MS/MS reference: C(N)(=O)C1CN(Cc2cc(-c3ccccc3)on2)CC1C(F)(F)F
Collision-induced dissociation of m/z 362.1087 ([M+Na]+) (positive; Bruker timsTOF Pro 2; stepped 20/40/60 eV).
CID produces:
strong (>30%): 362.108 [C16H16F3N3NaO2+] 195.074 [C7H10F3N2O+]
medium (5-30%): 166.047 [C6H7F3NO+] 150.054 138.053
weak (<5%): 137.022 [C5H4F3O+] 98.040
Ion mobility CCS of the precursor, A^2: 181.9
